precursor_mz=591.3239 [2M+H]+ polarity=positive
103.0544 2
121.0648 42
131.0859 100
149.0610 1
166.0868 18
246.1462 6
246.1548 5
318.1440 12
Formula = C19H21NO2
Rdbe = 10
Smiles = CC(C(=O)NC1CCCc2ccccc21)c1cccc(O)c1
Name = 2-(3-hydroxyphenyl)-N-(1,2,3,4-tetrahydronaphthalen-1-yl)propanamide
Instrument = Bruker timsTOF Pro 2
Collision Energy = 60 eV
Ccs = 240.8
